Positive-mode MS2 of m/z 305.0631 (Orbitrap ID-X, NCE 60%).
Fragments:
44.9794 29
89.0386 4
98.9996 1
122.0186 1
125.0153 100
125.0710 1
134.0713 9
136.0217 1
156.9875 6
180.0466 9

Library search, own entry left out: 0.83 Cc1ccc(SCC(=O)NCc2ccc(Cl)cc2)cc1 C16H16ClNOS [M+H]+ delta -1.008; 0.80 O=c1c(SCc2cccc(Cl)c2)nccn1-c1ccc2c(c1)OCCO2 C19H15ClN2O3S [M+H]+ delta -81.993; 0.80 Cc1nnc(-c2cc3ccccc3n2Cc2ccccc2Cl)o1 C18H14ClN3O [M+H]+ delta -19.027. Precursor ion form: [M+H]+. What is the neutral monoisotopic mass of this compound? 304.0549. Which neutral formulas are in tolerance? C11H16N2O4S2 (+2.2 ppm), C14H13ClN4S (+2.9 ppm), C9H21O5PS2 (-3.2 ppm), C10H21ClO4S2 (-3.8 ppm), C14H7F3N4O (-4.5 ppm); 37 CHNOPSFCl formulas within 5 ppm. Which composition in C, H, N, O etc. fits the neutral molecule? C14H13ClN4S. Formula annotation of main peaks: 180.0466 C7H8N4S+, 156.9875 C7H6ClS+, 125.0153 C7H6Cl+, 89.0386 C7H5+, 44.9794 CHS+. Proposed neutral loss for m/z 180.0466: C7H6Cl. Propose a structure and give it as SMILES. Cc1cc(C)n2c(SCc3ccccc3Cl)nnc2n1.
